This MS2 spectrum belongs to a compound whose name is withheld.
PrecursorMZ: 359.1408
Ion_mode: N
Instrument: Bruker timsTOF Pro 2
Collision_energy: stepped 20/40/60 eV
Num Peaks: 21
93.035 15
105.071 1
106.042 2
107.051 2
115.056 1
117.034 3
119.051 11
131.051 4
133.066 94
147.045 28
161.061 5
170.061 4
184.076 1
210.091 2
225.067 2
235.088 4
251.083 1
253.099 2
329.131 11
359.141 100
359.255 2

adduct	[M-H]-
formula	C22H20N2O3
smiles	O=C(NCc1ccnc(Oc2ccccc2)c1)C1COc2ccccc2C1
